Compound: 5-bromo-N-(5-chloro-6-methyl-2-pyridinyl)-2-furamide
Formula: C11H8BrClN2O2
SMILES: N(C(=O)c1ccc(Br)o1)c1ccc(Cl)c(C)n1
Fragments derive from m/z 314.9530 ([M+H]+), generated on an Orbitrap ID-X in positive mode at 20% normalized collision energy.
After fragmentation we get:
M/Z	INTENSITY
144.0211	33
169.0164	173
172.9235	104
235.0270	184
296.9427	245
314.9531	999
